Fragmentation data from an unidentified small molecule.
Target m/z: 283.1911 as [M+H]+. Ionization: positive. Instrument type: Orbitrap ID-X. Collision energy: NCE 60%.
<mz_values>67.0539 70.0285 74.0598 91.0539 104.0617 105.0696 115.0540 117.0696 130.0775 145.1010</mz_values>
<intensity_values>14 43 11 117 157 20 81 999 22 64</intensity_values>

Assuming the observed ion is [M+H]+, M is 283.1911 - 1.0073 = 282.1838 Da.
Candidates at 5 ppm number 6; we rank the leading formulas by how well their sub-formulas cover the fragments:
C17H22N4 -2.2 ppm, 96%
C7H20F2N10 -0.8 ppm, 89%
C16H26O4 +2.5 ppm, 20%
C9H26N6O2S +0.1 ppm, 1%
C13H27FO5 -1.5 ppm, 0%
Best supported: C17H22N4, mass error -2.2 ppm, RDBE 9.
Key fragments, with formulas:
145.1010 C11H13+, loss of C6H10N4
117.0696 C9H9+, loss of C8H14N4
115.0540 C9H7+, loss of C8H16N4
104.0617 C8H8+, loss of C9H15N4
91.0539 C7H7+, loss of C10H16N4; benzyl/tropylium
Fragment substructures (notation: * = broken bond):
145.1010 *Cc1ccc(C2CCC2)cc1
91.0539 *Cc1ccc(*)cc1
Match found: C17H22N4 / c1nc2n(n1)CC(NCc1ccc(C3CCC3)cc1)CC2
